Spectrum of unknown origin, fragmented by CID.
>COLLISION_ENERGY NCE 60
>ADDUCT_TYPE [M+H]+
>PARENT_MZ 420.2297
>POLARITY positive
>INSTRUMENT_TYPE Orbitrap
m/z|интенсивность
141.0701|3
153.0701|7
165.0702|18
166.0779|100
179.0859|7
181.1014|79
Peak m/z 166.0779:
C13H10+
Loss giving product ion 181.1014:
C11H17N3O3
Elemental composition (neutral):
C25H29N3O3
Number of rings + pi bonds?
13
Ontology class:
Biphenyls and derivatives
Which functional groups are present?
amide; methoxy; secondary amine; benzene ring; pyridine
What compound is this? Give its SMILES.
COc1nc(OCc2cccc(-c3ccccc3)c2C)ccc1CNCCNC(C)=O
